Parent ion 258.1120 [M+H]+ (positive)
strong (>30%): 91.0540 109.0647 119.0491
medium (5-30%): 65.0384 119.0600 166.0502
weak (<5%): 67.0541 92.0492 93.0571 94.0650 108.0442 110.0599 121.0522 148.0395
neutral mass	257.1052
formula	C15H15NO3
fragments	166.0502 C8H8NO3+; 119.0491 C8H7O+; 93.0571 C6H7N+; 91.0540 C7H7+; 65.0384 C5H5+
class	Organooxygen compounds / Carbonyl compounds
name	tolmetin
smiles	Cc1ccc(C(=O)c2ccc(CC(=O)O)n2C)cc1
instrument	Orbitrap ID-X
collision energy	60% (normalized)
